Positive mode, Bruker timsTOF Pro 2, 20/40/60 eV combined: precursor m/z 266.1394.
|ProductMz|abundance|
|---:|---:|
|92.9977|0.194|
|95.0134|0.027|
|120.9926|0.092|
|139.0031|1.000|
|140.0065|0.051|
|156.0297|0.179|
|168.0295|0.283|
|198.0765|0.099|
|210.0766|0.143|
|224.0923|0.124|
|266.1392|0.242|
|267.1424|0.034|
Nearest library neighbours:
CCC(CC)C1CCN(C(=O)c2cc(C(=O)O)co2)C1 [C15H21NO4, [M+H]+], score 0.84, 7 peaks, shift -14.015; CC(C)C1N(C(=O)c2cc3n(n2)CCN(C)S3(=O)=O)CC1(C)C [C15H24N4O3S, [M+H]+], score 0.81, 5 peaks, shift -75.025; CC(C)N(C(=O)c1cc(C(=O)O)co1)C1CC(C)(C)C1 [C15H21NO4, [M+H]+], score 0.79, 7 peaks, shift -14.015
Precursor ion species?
[M+H]+
Give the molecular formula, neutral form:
C14H19NO4
SMILES:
CC1CC1CN(C(=O)c1cc(C(=O)O)co1)C(C)C
